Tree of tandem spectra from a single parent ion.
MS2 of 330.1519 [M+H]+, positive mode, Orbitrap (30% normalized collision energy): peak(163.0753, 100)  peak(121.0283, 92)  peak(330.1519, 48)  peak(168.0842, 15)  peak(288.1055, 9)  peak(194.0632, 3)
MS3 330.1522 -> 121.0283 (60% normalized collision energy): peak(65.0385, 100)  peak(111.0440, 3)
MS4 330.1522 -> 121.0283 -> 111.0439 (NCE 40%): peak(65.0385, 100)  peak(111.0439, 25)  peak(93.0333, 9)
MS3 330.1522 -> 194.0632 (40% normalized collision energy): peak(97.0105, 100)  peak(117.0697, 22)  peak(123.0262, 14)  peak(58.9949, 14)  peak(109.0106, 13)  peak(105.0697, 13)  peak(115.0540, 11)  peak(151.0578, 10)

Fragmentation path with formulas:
C19H24NO2S+ -(C12H19NS)-> C7H5O2+
C19H24NO2S+ -(C9H12O)-> C10H12NOS+
formula: C19H23NO2S
smiles: c1(OC(C)C)ccc(C(=O)N2CCC(c3ccsc3)CC2)cc1
